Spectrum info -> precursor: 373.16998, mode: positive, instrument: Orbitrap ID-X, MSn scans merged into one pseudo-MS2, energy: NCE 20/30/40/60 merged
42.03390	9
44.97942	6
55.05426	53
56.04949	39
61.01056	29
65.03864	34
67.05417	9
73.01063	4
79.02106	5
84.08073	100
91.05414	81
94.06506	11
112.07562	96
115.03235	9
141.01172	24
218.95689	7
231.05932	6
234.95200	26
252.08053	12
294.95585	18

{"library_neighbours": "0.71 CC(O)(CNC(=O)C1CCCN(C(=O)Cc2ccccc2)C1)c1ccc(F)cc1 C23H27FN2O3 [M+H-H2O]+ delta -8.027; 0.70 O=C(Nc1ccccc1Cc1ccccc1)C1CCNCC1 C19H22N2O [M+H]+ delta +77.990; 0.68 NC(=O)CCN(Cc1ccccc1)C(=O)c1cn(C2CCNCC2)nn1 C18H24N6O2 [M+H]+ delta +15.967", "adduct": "[M+H]+", "formula": "C19H24N4O2S", "rdbe": "10", "smiles": "Cc1csc(NC(=O)C2CCN(C(=O)N(C)Cc3ccccc3)CC2)n1", "name": "H3B-120"}
